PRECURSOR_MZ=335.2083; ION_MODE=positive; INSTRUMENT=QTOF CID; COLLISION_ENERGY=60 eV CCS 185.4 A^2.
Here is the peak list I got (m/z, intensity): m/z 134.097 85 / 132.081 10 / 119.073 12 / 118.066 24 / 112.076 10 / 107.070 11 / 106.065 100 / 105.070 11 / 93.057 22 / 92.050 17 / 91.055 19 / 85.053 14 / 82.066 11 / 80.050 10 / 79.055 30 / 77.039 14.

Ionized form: [M+H]+. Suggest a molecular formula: C17H26N4O3. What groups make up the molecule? amide, alcohol, morpholine. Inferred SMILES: O=C(Cn1cc(C2CCCCC2O)nn1)N1CCOCC1C1CC1.
